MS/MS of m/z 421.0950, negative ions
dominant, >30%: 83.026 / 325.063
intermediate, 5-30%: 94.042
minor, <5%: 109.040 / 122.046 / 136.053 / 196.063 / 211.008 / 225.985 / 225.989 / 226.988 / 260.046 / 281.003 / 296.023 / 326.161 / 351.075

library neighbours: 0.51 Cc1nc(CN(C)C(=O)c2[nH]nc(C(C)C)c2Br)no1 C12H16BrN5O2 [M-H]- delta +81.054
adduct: [M-H]-
formula: C18H20Cl2N6O2
precursor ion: C18H19Cl2N6O2-
fragments: 325.063 C14H15Cl2N4O-; 94.042 C4H4N3-; 83.026 C3H3N2O-
smiles: CCC(CC)(NC(=O)c1cn(Cc2noc(C)n2)nn1)c1ccc(Cl)c(Cl)c1
instrument: Bruker timsTOF Pro 2
collision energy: 40 eV
ccs: 208.7
